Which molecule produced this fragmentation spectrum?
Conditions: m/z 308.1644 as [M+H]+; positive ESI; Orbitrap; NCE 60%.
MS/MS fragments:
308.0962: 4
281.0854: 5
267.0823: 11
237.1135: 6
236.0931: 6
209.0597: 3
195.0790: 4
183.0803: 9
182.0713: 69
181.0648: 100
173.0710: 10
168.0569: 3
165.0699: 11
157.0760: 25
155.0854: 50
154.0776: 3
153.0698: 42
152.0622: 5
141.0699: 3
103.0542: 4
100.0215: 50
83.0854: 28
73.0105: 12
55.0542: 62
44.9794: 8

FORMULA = C20H21NO2
SMILES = O=C(Cc1coc2ccc3ccccc3c12)NC1CCCCC1
